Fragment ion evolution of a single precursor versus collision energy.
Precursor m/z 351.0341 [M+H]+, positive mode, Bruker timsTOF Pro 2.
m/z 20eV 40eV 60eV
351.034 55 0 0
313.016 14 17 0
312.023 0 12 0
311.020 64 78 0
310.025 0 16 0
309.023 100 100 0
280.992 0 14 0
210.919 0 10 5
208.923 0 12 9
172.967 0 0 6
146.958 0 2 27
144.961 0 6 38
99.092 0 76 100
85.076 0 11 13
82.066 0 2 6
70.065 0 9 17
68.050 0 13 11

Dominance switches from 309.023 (C11H15Cl2N2O2S+) to 99.092 (C5H11N2+) across the collision energy range.
Label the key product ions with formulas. 309.023 C11H15Cl2N2O2S+; 280.992 C9H11Cl2N2O2S+; 208.923 C6H3Cl2O2S+; 144.961 C6H3Cl2+; 99.092 C5H11N2+; 85.076 C4H9N2+; 70.065 C4H8N+; 68.050 C4H6N+. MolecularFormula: C13H16Cl2N2O3S. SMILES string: CC(=O)N1CCCN(S(=O)(=O)c2cc(Cl)cc(Cl)c2)CC1.
